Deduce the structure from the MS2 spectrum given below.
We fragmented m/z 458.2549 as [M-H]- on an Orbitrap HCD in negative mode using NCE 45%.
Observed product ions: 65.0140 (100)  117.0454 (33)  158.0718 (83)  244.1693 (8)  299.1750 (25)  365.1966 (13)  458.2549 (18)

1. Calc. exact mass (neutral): 459.2634
2. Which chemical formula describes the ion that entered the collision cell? C27H32N5O2-
3. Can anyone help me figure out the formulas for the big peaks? 365.1966 C21H25N4O2-; 299.1750 C18H23N2O2-; 158.0718 C9H8N3-; 117.0454 C7H5N2-; 65.0140 C3HN2-
4. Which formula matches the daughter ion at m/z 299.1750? C18H23N2O2-
5. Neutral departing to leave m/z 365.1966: C6H7N
6. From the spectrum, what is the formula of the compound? C27H33N5O2
7. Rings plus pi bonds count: 14
8. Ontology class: Azoles / Pyrazoles
9. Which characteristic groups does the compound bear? amide, benzene ring, pyrazole
10. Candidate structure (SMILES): Nc1c(C(=O)NCc2ccc(C(=O)NCCCC3CCCCC3)cc2)cnn1-c1ccccc1
